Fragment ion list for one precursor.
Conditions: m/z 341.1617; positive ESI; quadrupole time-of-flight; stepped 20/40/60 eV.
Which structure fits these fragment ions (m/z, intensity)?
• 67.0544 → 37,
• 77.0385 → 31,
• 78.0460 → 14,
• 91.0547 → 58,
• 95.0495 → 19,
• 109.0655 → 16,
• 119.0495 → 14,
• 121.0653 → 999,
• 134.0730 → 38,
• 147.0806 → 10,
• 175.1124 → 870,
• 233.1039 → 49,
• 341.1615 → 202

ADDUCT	[M+H]+
FORMULA	C18H20N4O3
SMILES	COc1ccc(C2(c3nc(Cc4noc(C)n4)no3)CCCC2)cc1
